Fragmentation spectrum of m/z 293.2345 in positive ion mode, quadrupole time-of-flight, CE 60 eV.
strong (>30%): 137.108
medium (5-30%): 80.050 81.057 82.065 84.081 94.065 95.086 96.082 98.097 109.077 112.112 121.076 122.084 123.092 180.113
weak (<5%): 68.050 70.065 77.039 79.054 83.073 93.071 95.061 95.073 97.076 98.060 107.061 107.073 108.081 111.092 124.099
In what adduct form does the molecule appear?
[M+H]+
Possible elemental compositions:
C16H28N4O (+3.1 ppm), C15H33ClN2O (-3.1 ppm), C15H32O5 (+7.7 ppm), C9H25FN10 (+8.4 ppm), C13H32N4OS (-8.4 ppm); 7 CHNOPSFCl formulas within 10 ppm
Anyone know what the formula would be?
C16H28N4O
Number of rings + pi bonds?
5
Structure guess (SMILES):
Cc1nn(C)c(C)c1CCNC(=O)N1CCCC1C(C)C
